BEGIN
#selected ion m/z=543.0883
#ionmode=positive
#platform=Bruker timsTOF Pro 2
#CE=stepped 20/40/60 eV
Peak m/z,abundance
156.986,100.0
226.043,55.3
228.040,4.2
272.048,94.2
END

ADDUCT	[2M+H]+
FORMULA	C12H11ClFNO3
PRECURSOR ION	C24H23Cl2F2N2O6+
SMILES	O=C(O)C1CCCN1C(=O)c1cccc(F)c1Cl
